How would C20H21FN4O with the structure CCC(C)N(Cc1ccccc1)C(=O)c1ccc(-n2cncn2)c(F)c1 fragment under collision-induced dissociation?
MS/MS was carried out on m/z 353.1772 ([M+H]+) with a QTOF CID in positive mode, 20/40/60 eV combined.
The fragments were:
30-100%: [91.0550 163.0549 297.1148 353.1778]
5-30%: [189.0574 190.0451 233.0838]
0-5%: [145.0406 219.0683 247.0993 295.0996]
CCS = 193.8
